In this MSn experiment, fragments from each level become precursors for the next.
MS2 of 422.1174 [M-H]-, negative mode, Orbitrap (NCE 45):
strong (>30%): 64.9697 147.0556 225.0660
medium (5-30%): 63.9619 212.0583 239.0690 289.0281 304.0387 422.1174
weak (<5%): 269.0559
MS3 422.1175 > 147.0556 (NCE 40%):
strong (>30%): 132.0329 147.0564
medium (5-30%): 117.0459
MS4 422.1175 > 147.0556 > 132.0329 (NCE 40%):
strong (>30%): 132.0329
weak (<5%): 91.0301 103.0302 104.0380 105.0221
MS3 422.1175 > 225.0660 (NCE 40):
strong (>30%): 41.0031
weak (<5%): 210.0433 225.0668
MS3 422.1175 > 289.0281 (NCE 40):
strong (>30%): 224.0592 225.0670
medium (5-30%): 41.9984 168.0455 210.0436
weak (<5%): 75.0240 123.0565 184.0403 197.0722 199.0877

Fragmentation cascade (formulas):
C22H20N3O4S- -(C9H11NO2S)-> C13H9N2O2-
C22H20N3O4S- -(C9H11N)-> C13H9N2O4S-
1. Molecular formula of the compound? C22H21N3O4S
2. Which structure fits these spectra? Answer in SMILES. S(=O)(=O)(NCc1ccc(C)c(C)c1)c1ccc2c(c1)C(=O)N(C)c1ncccc1O2
3. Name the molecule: N-(3,4-dimethylbenzyl)-11-methyl-10-oxo-10,11-dihydropyrido[3,2-b][1,4]benzoxazepine-8-sulfonamide
